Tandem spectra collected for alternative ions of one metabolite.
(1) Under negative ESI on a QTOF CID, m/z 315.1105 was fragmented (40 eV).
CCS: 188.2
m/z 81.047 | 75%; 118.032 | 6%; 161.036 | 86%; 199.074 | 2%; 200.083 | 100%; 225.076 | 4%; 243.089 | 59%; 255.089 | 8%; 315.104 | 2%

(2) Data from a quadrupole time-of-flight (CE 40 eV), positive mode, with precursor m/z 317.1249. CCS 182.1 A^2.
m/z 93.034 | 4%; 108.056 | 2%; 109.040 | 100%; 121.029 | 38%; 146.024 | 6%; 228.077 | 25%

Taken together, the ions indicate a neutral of 316.1178 from 315.1105 as [M-H]-, 316.1176 from 317.1249 as [M+H]+.
formula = C15H16N4O4
fragments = from the [M-H]- precursor, 255.089 C13H11N4O2-; 243.089 C12H11N4O2-; 200.083 C11H10N3O-; 161.036 C8H5N2O2-; 81.047 C4H5N2-
smiles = N(CCC(=O)O)C(=O)c1ccc(NC(=O)c2ccnn2C)cc1
